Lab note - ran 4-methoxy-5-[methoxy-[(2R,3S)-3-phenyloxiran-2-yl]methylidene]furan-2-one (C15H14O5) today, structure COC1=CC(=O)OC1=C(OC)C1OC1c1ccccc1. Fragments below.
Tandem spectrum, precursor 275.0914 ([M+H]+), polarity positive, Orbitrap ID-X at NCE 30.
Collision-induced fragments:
[91.054,35] C7H7+
[105.033,73] C7H5O+
[121.065,81] C8H9O+
[131.049,29] C9H7O+
[135.044,27] C8H7O2+
[155.049,30] C11H7O+
[171.081,33] C12H11O+
[187.075,29] C12H11O2+
[201.055,28] C12H9O3+
[215.070,100] C13H11O3+
[225.055,28] C14H9O3+
[243.065,52] C14H11O4+
